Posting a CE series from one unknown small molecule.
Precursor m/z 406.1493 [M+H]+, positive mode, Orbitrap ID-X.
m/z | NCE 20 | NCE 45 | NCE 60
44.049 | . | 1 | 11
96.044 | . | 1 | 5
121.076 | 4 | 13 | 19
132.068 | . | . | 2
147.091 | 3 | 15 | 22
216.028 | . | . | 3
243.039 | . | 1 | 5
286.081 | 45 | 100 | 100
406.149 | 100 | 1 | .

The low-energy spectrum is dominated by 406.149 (C22H21FN5S+), the high-energy spectrum by 286.081 (C15H13FN3S+).
- For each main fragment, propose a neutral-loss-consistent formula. 286.081 C15H13FN3S+; 147.091 C9H11N2+; 121.076 C7H9N2+; 44.049 C2H6N+
- What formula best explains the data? C22H20FN5S
- Molecular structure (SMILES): Cc1sc2ncnc(N3CCN(c4ccccn4)CC3)c2c1-c1ccc(F)cc1
